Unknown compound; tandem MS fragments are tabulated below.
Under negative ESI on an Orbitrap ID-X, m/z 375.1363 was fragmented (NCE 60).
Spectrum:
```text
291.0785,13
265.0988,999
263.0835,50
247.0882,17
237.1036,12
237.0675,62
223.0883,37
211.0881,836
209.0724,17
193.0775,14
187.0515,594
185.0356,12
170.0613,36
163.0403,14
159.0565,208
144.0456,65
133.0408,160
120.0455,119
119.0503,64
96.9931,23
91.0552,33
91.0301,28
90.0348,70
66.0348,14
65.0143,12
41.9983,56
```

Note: [M-H]- assumed; M = 375.1363 + 1.0073 = 376.1436 Da.
Entry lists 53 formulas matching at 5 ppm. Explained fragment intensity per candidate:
C19H21FN2O5 +0.3 ppm, 100%
C13H22FN6O4P +3.1 ppm, 100%
C22H20N2O4 +3.4 ppm, 100%
Tie-break: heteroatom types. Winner C22H20N2O4 (+3.4 ppm, RDBE 14); runner-up C19H21FN2O5 needs more element kinds.
Which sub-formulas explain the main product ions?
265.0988 C16H13N2O2-, loss of C6H6O2
237.0675 C14H9N2O2-, loss of C8H10O2
211.0881 C13H11N2O-, loss of C9H8O3
159.0565 C9H7N2O-, loss of C13H12O3
144.0456 C9H6NO-, loss of C13H13NO3
133.0408 C7H5N2O-, loss of C15H14O3
120.0455 C7H6NO-, loss of C15H13NO3
119.0503 C8H7O-, loss of C14H12N2O3
90.0348 C6H4N-, loss of C16H15NO4
Thus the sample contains 2-oxo-N-{3-[(phenylcarbonyl)amino]phenyl}hexahydro-2H-3,5-methanocyclopenta[b]furan-7-carboxamide (C22H20N2O4), drawn as O=C(Nc1cccc(NC(=O)C2C3CC4OC(=O)C2C4C3)c1)c1ccccc1.
